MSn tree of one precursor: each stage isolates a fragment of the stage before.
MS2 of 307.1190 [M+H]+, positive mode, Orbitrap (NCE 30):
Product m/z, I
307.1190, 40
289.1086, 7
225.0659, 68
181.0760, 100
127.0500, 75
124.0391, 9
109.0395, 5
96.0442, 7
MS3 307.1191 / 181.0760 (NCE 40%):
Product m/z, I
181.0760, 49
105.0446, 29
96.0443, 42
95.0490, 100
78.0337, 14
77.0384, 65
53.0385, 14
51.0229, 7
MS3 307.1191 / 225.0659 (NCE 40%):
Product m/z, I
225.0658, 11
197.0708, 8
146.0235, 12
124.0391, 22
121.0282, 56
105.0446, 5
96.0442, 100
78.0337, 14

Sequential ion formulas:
C17H15N4O2+, minus C5H6N2O2 gives C12H9N2+
C17H15N4O2+, minus C4H6N2 gives C13H9N2O2+
Formula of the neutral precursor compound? C17H14N4O2. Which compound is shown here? N-{4-[(1-methyl-1H-imidazol-2-yl)carbonyl]phenyl}pyridine-2-carboxamide. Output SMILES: Cn1ccnc1C(=O)c1ccc(NC(=O)c2ccccn2)cc1.
